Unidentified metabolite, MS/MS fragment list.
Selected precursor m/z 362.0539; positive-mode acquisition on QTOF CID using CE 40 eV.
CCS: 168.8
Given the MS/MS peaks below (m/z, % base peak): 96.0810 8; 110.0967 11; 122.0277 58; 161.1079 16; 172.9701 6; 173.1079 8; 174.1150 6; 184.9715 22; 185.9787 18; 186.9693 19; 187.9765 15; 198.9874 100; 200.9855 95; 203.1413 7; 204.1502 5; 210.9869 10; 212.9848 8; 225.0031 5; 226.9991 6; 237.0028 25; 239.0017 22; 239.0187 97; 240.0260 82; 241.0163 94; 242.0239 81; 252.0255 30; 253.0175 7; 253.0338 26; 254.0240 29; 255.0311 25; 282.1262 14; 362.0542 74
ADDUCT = [M+H]+
FORMULA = C13H20BrN3O2S
SMILES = CN(CC1CCCN(c2cncc(Br)c2)C1)S(C)(=O)=O
